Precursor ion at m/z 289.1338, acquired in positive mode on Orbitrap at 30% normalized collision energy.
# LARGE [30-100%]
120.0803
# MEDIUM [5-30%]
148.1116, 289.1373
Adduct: [M+H-H2O]+
Formula: C16H19FN2O3
Groups: amide; alcohol; benzene ring; aryl fluoride
Smiles: Cn1cccc1C(O)CCNC(=O)COc1ccccc1F
